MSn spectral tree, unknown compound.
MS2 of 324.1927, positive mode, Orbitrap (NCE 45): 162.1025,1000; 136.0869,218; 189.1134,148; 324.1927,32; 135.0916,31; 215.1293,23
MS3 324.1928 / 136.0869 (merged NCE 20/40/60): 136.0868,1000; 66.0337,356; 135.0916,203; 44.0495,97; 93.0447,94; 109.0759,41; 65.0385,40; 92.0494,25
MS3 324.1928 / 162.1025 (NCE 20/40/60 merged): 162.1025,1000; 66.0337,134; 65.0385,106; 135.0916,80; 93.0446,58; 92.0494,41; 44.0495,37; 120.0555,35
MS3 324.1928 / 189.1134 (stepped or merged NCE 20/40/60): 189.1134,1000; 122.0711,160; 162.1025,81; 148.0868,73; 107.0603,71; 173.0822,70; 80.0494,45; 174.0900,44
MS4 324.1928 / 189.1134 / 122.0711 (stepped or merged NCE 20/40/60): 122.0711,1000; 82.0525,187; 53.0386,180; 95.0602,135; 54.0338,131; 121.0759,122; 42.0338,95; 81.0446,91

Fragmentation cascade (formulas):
C17H22N7+, minus C10H12N4 gives C7H10N3+
C17H22N7+, minus C8H10N4 gives C9H12N3+
C17H22N7+, minus C7H9N3 gives C10H13N4+, minus C4H5N gives C6H8N3+
How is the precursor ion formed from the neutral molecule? [M+H]+. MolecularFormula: C17H21N7. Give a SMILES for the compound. Cc1cc(N2CCN(c3ncncc3C)CC2)n2nc(C)cc2n1.
